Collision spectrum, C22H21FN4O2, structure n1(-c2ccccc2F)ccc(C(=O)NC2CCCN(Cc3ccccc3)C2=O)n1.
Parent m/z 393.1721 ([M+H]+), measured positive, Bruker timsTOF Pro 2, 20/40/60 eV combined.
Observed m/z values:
S [over 30%] at m/z 91.055,393.173 [C22H22FN4O2+],189.046 [C10H6FN2O+],375.162 [C22H20FN4O+].
M [5 to 30%] at m/z 160.112 [C11H14N+],134.041,188.107 [C12H14NO+],279.094,160.044 [C9H5FN2+].
W [up to 5%] at m/z 188.062 [C10H7FN3+],141.045,161.051 [C9H6FN2+],253.115,107.030,347.167 [C21H20FN4+].
Collision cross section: 199.1
